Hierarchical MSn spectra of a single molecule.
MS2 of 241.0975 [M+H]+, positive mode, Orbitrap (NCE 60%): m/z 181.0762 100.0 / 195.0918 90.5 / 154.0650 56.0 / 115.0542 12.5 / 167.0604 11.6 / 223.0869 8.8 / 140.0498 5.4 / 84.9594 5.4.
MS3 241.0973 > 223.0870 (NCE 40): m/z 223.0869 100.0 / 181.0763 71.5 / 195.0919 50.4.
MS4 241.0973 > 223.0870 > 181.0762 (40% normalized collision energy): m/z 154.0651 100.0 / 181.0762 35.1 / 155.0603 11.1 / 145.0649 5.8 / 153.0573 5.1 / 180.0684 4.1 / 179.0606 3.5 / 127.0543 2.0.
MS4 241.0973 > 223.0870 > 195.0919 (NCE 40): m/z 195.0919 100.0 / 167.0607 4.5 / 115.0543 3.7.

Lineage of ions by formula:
C14H13N2O2+ -(H2O)-> C14H11N2O+ -(C2H2O)-> C12H9N2+
C14H13N2O2+ -(H2O)-> C14H11N2O+ -(CO)-> C13H11N2+
{"formula": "C14H12N2O2", "class": "Alkaloids and derivatives > Harmala alkaloids", "smiles": "O=C(O)CCc1nccc2c1[nH]c1ccccc12", "name": "3-(9H-pyrido(3,4-b)indol-1-yl)propanoic acid"}
